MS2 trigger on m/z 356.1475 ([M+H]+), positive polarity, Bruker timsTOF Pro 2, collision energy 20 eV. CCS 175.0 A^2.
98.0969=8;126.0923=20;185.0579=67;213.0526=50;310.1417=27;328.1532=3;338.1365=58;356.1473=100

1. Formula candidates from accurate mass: C9H23ClN9O2P (+0.4 ppm), C18H20F3NO3 (+2.0 ppm), C16H20ClF2N5 (+7.6 ppm); 62 CHNOPSFCl formulas within 10 ppm
2. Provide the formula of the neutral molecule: C18H20F3NO3
3. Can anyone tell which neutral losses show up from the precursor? H2O (water) to 338.1365
4. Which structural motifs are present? carboxylic acid; amide; benzene ring; piperidine; trifluoromethyl
5. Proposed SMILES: CC1CC(C(=O)O)CN(C(=O)C2(c3cccc(C(F)(F)F)c3)CC2)C1
